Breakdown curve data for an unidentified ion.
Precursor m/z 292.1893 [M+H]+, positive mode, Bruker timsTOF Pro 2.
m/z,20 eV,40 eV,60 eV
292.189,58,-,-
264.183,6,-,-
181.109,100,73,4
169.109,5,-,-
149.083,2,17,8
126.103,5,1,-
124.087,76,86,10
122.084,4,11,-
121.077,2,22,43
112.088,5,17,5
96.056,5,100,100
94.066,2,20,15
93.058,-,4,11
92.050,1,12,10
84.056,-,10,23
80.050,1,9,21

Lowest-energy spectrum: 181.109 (C8H13N4O+) on top. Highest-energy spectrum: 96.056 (C4H6N3+) on top.
1. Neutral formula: C13H21N7O
2. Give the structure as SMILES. c1(C2CN(Cc3c(C)nnn3CC)CC2OC)c[nH]nn1
